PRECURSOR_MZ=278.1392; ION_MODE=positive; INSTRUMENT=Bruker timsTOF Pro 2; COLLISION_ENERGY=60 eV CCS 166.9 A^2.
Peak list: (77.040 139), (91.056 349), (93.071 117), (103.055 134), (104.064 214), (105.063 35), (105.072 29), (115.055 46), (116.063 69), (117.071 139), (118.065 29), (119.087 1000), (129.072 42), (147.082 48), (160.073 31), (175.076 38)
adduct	[M+H]+
neutral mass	277.1314
formula	C15H19NO4
groups	carboxylic acid; amide; benzene ring
name	3-[(5,6-dimethyl-2,3-dihydro-1-benzofuran-2-yl)formamido]-2-methylpropanoic acid
smiles	Cc1cc2c(cc1C)OC(C(=O)NCC(C)C(=O)O)C2
